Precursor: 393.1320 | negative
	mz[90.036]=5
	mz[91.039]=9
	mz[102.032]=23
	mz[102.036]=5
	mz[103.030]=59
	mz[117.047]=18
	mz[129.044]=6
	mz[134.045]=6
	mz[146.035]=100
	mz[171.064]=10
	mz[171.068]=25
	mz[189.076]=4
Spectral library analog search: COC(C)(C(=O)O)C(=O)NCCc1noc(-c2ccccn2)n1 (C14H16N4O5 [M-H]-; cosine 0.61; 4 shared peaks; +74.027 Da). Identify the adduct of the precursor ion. [M+HCOO]-. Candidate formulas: C18H16N6O2 (+0.9 ppm), C8H22F2N8OS2 (+3.4 ppm), C14H21F5O4 (-6.3 ppm); 82 CHNOPSFCl formulas within 10 ppm. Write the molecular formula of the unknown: C18H16N6O2. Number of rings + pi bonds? 14. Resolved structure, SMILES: N#Cc1ccc(NCC(=O)NCCc2noc(-c3ccccn3)n2)cc1. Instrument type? Bruker timsTOF Pro 2. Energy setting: 60 eV. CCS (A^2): 186.9.
